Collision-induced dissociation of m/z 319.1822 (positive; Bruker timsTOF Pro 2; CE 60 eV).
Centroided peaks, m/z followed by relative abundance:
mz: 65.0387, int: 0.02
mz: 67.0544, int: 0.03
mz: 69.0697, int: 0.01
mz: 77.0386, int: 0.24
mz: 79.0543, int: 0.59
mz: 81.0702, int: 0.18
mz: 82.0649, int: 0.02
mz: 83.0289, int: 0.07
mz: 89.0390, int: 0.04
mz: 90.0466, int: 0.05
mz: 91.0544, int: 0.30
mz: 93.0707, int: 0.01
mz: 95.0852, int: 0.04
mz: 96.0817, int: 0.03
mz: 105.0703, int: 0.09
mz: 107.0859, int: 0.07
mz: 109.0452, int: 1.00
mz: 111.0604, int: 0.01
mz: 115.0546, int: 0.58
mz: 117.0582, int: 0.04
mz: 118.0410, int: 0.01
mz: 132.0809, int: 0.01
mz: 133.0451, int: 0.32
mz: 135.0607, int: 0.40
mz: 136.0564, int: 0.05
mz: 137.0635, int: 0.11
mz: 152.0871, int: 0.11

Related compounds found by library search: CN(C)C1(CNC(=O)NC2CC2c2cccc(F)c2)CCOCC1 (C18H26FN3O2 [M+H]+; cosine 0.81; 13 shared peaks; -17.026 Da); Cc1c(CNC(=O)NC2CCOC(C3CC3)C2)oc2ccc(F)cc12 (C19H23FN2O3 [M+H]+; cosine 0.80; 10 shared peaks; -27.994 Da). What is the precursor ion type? [M+H]+. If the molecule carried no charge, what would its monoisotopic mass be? 318.1744. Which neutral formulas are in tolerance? C10H25ClF2N6O (+0.9 ppm), C18H23FN2O2 (+1.8 ppm), C8H21F3N8O2 (+3.0 ppm), C18H26N2OS (-5.2 ppm); 24 CHNOPSFCl formulas within 10 ppm. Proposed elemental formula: C18H23FN2O2. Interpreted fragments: 135.0607 C9H8F+, 133.0451 C9H6F+, 115.0546 C9H7+, 109.0452 C7H6F+, 91.0544 C7H7+, 81.0702 C6H9+, 79.0543 C6H7+, 77.0386 C6H5+. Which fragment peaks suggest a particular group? 109.0452 = fluorobenzyl, 91.0544 = benzyl/tropylium, 77.0386 = phenyl. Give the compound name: 3-[2-(3-fluorophenyl)cyclopropyl]-1-(octahydro-1-benzofuran-4-yl)urea. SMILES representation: O=C(NC1CC1c1cccc(F)c1)NC1CCCC2OCCC12.
